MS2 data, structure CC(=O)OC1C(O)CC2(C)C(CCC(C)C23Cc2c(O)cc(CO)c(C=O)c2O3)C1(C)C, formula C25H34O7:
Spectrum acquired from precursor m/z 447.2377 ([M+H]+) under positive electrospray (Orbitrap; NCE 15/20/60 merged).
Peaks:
m/z	RA	assignment
369.206	100	C23H29O4+
163.039	86	C9H7O3+
351.196	18	C23H27O3+
387.217	18	C23H31O5+
215.071	10	C13H11O3+
318.106	9
135.044	9	C8H7O2+
429.228	8	C25H33O6+
